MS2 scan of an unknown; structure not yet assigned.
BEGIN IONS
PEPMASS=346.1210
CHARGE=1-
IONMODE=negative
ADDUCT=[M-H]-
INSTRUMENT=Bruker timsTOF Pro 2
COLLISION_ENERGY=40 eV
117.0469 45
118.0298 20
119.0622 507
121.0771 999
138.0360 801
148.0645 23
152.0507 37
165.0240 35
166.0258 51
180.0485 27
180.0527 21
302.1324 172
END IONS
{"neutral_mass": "347.1281", "precursor_ion": "C17H17FN3O4-", "fragments": "302.1324 C16H17FN3O2-; 166.0258 C6H4N3O3-; 165.0240 C8H4FNO2-; 138.0360 C7H5FNO-; 121.0771 C7H9N2-", "neutral_losses": "CO2 (carbon dioxide) to 302.1324", "formula": "C17H18FN3O4", "smiles": "c1(F)cc(C(NC(=O)c2n[nH]c3c2CCCC3)C(=O)O)ccc1OC"}
